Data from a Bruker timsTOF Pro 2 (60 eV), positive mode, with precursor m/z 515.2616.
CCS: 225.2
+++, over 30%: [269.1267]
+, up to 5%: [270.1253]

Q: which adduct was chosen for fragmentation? [2M+Na]+. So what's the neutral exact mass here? 246.1368. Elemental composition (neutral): C14H18N2O2. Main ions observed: 269.1267 C14H18N2NaO2+.
